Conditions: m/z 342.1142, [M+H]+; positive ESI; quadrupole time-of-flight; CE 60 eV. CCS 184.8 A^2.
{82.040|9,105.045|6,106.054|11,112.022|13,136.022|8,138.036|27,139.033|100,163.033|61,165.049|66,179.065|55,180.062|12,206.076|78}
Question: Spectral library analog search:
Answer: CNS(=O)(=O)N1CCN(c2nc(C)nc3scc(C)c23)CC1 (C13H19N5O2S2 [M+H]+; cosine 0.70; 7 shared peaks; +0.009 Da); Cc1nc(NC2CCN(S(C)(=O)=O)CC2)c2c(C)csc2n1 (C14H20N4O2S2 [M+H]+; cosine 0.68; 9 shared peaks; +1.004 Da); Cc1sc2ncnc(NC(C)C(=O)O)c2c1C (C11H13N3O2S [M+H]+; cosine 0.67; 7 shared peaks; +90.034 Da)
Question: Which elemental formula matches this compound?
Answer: C15H15N7OS
Question: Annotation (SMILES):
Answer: Cc1nc(NC(C)c2nnc3c(=O)[nH]ccn23)c2c(C)csc2n1
Question: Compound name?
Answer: 3-[1-({2,5-dimethylthieno[2,3-d]pyrimidin-4-yl}amino)ethyl]-7H,8H-[1,2,4]triazolo[4,3-a]pyrazin-8-one
